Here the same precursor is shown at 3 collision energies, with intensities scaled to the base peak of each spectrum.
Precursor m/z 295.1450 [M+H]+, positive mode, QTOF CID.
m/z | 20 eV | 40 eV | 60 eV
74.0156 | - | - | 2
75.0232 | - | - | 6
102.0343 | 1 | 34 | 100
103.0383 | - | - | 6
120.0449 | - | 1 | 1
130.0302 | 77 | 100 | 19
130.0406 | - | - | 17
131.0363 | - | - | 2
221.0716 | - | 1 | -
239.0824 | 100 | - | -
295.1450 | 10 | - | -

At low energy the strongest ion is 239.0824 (C14H11N2O2+), but at high energy 102.0343 (C7H4N+) outgrows it.
{"fragments": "239.0824 C14H11N2O2+; 130.0406 C9H6O+; 130.0302 C8H4NO+; 102.0343 C7H4N+", "formula": "C18H18N2O2", "smiles": "c1(C#N)ccc(C(=O)Nc2cc(C(C)(C)C)ccc2O)cc1"}
